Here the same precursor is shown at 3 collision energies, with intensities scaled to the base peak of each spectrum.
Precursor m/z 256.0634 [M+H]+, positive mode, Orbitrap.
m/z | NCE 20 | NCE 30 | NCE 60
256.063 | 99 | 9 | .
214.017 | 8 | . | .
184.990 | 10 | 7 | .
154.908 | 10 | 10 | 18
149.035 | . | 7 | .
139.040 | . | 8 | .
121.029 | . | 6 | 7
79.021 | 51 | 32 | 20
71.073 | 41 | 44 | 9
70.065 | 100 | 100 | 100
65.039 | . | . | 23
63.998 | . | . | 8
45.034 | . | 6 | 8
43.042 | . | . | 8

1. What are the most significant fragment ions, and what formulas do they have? 71.073 C4H9N+, 70.065 C4H8N+
2. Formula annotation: C11H13NO4S
3. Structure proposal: O=C(O)c1cccc(S(=O)(=O)N2CCCC2)c1
